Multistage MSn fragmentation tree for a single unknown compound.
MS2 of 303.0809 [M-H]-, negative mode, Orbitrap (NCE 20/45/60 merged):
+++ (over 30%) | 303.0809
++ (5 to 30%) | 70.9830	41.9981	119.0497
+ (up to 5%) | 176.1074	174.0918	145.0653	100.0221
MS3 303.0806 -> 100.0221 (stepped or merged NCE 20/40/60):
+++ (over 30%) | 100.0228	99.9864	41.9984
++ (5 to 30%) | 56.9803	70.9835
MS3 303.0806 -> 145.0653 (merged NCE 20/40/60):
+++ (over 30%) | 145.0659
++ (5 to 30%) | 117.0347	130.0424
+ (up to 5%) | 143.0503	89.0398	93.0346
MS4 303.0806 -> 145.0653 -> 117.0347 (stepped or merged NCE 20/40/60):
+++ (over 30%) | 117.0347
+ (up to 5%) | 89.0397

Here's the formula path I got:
C15H15N2O3S- -(C5H6N2O2S)-> C10H9O- -(C2H4)-> C8H5O-
Which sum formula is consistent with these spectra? C15H16N2O3S
Compound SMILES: O=C(c1csc(=O)[nH]1)N1CCC(c2ccc(O)cc2)CC1
